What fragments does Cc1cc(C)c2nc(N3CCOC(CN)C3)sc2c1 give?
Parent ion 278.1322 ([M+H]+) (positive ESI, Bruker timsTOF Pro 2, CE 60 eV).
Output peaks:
mz: 164.0513, int: 100 | mz: 163.0414, int: 91 | mz: 148.0226, int: 80 C8H6NS+ | mz: 189.0491, int: 68 C10H9N2S+ |
mz: 162.0380, int: 65 C9H8NS+ | mz: 137.0427, int: 46 | mz: 91.0549, int: 39 | mz: 130.0656, int: 34 |
mz: 178.0694, int: 33 | mz: 205.0802, int: 29 C11H13N2S+ | mz: 97.0113, int: 27 | mz: 203.0643, int: 23 C11H11N2S+ |
mz: 103.0548, int: 22 | mz: 150.0377, int: 21 C8H8NS+ | mz: 178.0564, int: 20 C9H10N2S+ | mz: 144.0811, int: 19 |
mz: 77.0397, int: 19 C6H5+ | mz: 108.0814, int: 19 | mz: 121.0111, int: 19
CCS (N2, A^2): 160.7
